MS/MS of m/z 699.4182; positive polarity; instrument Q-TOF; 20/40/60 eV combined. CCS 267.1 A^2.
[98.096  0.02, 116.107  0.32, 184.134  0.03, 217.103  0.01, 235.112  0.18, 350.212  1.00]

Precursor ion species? [2M+H]+. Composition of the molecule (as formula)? C23H27NO2. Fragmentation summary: 350.212 C23H28NO2+, 235.112 C17H15O+, 116.107 C6H14NO+. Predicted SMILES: O=C(CCCc1ccc2c(c1)-c1ccccc1C2)N1CCC(CO)CC1.
